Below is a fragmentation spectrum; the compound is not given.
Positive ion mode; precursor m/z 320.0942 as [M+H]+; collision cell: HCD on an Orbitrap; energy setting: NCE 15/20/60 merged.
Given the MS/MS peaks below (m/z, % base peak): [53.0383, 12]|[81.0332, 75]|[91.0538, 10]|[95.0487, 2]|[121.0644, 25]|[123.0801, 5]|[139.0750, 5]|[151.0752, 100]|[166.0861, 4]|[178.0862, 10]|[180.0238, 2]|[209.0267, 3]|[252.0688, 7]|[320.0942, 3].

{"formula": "C16H17NO4S", "smiles": "COc1ccc(OC)c(C2SCC(=O)N2Cc2ccco2)c1", "name": "2-(2,5-dimethoxyphenyl)-3-(2-furylmethyl)-1,3-thiazolidin-4-one"}
